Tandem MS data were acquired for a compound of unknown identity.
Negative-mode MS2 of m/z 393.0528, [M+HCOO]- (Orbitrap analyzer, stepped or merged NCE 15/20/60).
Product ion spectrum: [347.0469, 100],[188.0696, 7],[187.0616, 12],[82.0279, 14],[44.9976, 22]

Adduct [M+HCOO]- -> M = 393.0528 - 44.9982 = 348.0546 Da
Candidates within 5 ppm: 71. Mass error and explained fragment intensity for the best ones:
C16H14Cl2N4O +0.4 ppm, 100%
C9H7F3N8O4 +1.0 ppm, 100%
C10H12N4O10 -2.1 ppm, 100%
C16H14Cl2N4O and C10H12N4O10 tie on the fragments. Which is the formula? C16H14Cl2N4O (+0.4 ppm, RDBE 11).
Fragment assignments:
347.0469 C16H13Cl2N4O-, loss of formic acid from the adduct (CH2O2)
188.0696 C9H8N4O-, loss of C8H7Cl2O2
187.0616 C9H7N4O-, loss of C8H8Cl2O2
82.0279 C2H2N4-, loss of C15H13Cl2O3
Substructure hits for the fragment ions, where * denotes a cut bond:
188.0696 *Oc1cccc(CNc2ncn[nH]2)c1
187.0616 *Oc1cccc(CNc2ncn[nH]2)c1
82.0279 *Nc1ncn[nH]1
This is N-{3-[(2,6-dichlorobenzyl)oxy]benzyl}-4H-1,2,4-triazol-3-amine (C16H14Cl2N4O): c1cc(Cl)c(COc2cccc(CNc3ncn[nH]3)c2)c(Cl)c1
